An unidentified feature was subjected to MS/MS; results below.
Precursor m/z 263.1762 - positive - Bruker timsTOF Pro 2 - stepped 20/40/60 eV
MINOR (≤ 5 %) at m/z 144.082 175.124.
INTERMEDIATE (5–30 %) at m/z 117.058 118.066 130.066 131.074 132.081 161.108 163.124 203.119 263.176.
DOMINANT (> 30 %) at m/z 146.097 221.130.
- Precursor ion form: [M+H]+
- What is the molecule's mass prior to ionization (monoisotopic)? 262.1681
- Identify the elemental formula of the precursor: C15H23N2O2+
- Assign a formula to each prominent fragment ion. 221.130 C12H17N2O2+, 163.124 C10H15N2+, 146.097 C10H12N+, 118.066 C8H8N+, 117.058 C8H7N+
- Determine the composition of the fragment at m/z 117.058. C8H7N+
- Which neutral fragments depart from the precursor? C3H6 (propene) to 221.130
- Formula: C15H22N2O2
- What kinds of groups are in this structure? amide; pyridine; piperidine
- What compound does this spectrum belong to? 2-(propan-2-yloxy)-1-[4-(pyridin-2-yl)piperidin-1-yl]ethan-1-one
- Molecular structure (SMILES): CC(C)OCC(=O)N1CCC(c2ccccn2)CC1
